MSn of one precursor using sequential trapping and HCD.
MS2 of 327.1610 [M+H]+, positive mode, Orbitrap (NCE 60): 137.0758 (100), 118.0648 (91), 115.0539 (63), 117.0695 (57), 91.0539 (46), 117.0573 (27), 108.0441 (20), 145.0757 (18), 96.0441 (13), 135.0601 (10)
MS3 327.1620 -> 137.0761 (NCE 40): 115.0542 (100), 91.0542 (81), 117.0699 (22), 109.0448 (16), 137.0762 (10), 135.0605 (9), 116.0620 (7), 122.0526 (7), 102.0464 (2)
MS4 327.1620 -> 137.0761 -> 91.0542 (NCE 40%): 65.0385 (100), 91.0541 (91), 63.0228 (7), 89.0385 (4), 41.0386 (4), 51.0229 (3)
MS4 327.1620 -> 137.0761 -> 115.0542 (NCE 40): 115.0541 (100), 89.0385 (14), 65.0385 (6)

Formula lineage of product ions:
C18H20FN4O+ -(C9H10N4O)-> C9H10F+ -(C2H3F)-> C7H7+
C18H20FN4O+ -(C9H10N4O)-> C9H10F+ -(FH3)-> C9H7+
{"formula": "C18H19FN4O", "smiles": "Cc1cc(F)ccc1C(C)n1cc(CC(O)c2ccccn2)nn1"}
